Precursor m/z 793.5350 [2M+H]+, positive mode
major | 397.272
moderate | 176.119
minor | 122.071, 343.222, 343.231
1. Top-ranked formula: C22H32N6O
2. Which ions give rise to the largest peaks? 397.272 C22H33N6O+; 343.222 C18H27N6O+; 176.119 C10H14N3+
3. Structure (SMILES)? C1CC(N(CC2CC2)C(=O)c2cc(C)n(C(C)C)n2)CCN1c1ccc(C)nn1
4. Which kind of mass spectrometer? Bruker timsTOF Pro 2
5. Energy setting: 20/40/60 eV combined
6. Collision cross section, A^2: 288.5
